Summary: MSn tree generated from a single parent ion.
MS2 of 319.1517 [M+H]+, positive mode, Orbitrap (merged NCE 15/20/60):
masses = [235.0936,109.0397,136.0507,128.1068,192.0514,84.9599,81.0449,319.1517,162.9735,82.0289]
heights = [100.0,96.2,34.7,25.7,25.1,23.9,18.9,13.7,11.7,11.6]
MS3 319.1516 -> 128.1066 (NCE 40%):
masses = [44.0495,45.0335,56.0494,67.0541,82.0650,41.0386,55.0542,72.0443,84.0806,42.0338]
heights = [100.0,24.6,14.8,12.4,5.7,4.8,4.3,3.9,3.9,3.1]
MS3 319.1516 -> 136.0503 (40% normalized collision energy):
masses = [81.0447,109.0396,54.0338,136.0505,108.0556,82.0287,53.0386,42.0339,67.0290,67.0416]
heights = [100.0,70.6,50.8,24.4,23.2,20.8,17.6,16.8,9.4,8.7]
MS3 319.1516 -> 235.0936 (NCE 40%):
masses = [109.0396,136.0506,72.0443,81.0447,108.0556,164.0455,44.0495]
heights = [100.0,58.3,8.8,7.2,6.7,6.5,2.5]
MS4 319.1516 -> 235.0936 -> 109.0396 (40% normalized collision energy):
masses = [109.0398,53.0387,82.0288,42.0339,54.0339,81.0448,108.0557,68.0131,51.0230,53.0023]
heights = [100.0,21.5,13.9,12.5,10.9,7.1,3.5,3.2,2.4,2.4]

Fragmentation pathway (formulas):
C14H19N6O3+ -(C7H5N5O2)-> C7H14NO+
C14H19N6O3+ -(C5H8O)-> C9H11N6O2+
1. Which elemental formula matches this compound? C14H18N6O3
2. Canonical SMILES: Cn1ncc2c(=O)n(CC(=O)N3CCOCC3C3CC3)nnc21
